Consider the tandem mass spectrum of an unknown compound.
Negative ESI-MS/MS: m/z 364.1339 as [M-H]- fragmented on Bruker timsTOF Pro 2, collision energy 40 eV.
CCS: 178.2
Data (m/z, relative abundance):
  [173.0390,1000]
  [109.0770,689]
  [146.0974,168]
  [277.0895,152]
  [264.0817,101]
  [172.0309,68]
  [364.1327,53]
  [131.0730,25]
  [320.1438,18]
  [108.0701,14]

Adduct [M-H]- -> M = 364.1339 + 1.0073 = 365.1412 Da
Of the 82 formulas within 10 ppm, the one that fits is C17H23N3O4S (+0.7 ppm, RDBE 8).
My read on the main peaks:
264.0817 C12H14N3O2S-, loss of C5H8O2
173.0390 C6H9N2O2S-, loss of C11H13NO2
172.0309 C6H8N2O2S-, loss of C11H14NO2
146.0974 C10H12N-, loss of C7H10N2O4S
109.0770 C6H9N2-, loss of C11H13NO4S
These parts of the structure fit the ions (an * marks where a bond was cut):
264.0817 *c1ccc(NS(=O)(=O)c2c(C)nn(C)c2C)cc1
173.0390 *S(=O)(=O)c1c(C)nn(C)c1C
172.0309 *S(=O)(=O)c1c(C)nn(C)c1C
146.0974 *Nc1ccc(CC(*)CC)cc1
Identified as CCC(Cc1ccc(NS(=O)(=O)c2c(C)nn(C)c2C)cc1)C(=O)O (molecular formula C17H23N3O4S).
Remember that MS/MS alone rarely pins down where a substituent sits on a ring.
